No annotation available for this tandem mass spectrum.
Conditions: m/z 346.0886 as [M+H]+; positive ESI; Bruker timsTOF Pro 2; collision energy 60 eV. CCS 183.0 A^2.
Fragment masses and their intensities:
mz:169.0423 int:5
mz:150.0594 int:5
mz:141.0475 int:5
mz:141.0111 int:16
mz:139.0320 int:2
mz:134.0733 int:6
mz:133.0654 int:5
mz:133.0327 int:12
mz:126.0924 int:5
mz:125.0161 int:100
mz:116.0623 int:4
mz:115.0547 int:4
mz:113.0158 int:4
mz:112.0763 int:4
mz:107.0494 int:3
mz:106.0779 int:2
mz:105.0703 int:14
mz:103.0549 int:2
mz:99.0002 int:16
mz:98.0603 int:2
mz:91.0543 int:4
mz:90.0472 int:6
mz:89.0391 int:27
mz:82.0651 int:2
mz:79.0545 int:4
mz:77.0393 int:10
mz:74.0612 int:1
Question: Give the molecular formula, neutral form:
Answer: C15H20ClNO4S
Question: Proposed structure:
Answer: Cc1cc(Cl)ccc1OC(C)C(=O)NC1CCS(=O)(=O)CC1
